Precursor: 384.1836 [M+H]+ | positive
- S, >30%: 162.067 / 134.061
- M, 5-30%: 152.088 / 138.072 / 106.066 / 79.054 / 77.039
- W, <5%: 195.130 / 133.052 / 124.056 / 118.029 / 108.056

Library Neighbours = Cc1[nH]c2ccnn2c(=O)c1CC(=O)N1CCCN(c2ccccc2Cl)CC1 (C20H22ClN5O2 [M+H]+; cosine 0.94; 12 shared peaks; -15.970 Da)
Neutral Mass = 383.1758
Formula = C20H22FN5O2
Diagnostic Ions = 77.039 = phenyl
Smiles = Cc1[nH]c2ccnn2c(=O)c1CC(=O)N1CCN(c2ccccc2F)CC1C
Instrument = Bruker timsTOF Pro 2
Collision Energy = 60 eV
Ccs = 183.7
